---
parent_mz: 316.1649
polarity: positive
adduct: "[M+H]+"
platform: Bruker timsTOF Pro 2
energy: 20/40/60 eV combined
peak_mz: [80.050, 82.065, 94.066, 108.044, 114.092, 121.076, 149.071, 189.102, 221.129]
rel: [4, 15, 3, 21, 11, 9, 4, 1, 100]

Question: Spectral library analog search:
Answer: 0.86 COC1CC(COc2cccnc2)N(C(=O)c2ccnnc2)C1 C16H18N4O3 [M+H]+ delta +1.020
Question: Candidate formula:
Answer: C17H21N3O3
Question: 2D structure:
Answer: COC1CC(COc2cccnc2)N(C(=O)c2[nH]ccc2C)C1
